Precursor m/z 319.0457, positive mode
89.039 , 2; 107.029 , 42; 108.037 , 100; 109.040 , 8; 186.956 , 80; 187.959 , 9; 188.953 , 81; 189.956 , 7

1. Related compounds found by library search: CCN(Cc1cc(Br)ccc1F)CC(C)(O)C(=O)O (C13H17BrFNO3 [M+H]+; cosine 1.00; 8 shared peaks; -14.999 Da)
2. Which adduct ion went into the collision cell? [M+H]+
3. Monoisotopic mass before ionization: 318.0379
4. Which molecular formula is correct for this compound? C12H16BrFN2O2
5. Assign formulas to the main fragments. 186.956 C7H5BrF+, 108.037 C7H5F+, 107.029 C7H4F+
6. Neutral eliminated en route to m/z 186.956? C5H12N2O2
7. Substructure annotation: amide, alcohol, tertiary amine, benzene ring, aryl fluoride, aryl bromide
8. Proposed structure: CNC(=O)CN(CCO)Cc1cc(Br)ccc1F
9. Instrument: Bruker timsTOF Pro 2
10. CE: 60 eV
11. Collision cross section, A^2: 160.9
